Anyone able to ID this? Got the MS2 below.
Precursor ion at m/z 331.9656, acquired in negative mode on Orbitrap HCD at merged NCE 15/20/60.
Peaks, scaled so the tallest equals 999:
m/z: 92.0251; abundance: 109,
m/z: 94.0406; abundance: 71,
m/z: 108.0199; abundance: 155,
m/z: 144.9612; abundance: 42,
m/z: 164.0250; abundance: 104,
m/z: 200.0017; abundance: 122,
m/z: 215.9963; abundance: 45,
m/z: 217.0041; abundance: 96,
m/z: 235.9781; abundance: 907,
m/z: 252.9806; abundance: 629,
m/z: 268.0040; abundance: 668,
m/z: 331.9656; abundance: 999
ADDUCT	[M-H]-
NEUTRAL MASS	332.9742
PRECURSOR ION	C11H8Cl2N3O3S-
FRAGMENTS	144.9612 C6H3Cl2-, 108.0199 C4H2N3O-, 94.0406 C4H4N3-, 92.0251 C4H2N3-
FORMULA	C11H9Cl2N3O3S
RDBE	8
GROUPS	methoxy; aniline nitrogen; sulfonamide; benzene ring; aryl chloride
SMILES	COc1nccnc1NS(=O)(=O)c1cccc(Cl)c1Cl
